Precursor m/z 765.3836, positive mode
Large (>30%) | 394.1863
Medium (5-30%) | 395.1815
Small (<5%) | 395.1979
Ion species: [2M+Na]+. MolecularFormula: C19H25N5O3. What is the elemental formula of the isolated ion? C38H50N10NaO6+. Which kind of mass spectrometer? Bruker timsTOF Pro 2. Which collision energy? 40 eV. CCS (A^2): 267.8.
